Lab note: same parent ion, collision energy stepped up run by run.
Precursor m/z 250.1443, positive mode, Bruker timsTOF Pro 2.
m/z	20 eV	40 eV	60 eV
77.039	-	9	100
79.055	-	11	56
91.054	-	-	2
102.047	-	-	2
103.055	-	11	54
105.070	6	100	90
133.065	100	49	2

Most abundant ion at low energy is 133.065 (C9H9O+); at high energy it is 77.039 (C6H5+).
ADDUCT: [M+H]+
FORMULA: C14H19NO3
SMILES: Cc1cccc(C)c1C(=O)NCC(C)CC(=O)O
